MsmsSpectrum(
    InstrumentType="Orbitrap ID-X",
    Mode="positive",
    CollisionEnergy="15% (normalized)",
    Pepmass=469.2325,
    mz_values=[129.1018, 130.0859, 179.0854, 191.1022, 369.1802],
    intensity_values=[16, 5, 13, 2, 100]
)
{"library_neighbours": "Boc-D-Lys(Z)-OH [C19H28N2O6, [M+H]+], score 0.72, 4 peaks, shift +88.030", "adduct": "[M+H]+", "neutral_mass": "468.2260", "formula": "C26H32N2O6", "precursor_ion": "C26H33N2O6+", "fragments": "369.1802 C21H25N2O4+, 179.0854 C14H11+, 130.0859 C6H12NO2+, 129.1018 C6H13N2O+", "neutral_losses": "C5H8O2 (a Boc group, as isobutene + CO2) to 369.1802", "class": "Benzenoids > Fluorenes", "groups": "carboxylic acid, carbamate, benzene ring", "name": "Fmoc-N-Me-Orn(Boc)-OH", "smiles": "CN(C(=O)OCC1c2ccccc2-c2ccccc21)C(CCCNC(=O)OC(C)(C)C)C(=O)O"}
